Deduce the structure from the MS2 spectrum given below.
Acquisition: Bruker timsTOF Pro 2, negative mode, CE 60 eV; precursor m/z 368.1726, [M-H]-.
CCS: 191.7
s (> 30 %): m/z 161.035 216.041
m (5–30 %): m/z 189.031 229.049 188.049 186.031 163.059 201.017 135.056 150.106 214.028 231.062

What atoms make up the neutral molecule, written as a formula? C19H23N5O3
Can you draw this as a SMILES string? c1(C2CCN(Cc3nc4cc(OC)c(OC)cc4c(=O)[nH]3)CC2)ncc[nH]1
